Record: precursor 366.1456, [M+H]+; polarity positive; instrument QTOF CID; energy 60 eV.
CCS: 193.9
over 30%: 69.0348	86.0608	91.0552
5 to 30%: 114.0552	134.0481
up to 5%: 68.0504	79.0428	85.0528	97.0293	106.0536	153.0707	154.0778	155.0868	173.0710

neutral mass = 365.1376
precursor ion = C20H20N3O4+
fragments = 91.0552 C7H7+; 86.0608 C4H8NO+; 69.0348 C4H5O+
diagnostic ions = 91.0552 = benzyl/tropylium
formula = C20H19N3O4
rdbe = 13
groups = amide; benzene ring
smiles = NC(=O)C1CCC(c2nc(-c3ccc(OCc4ccccc4)cc3)no2)O1
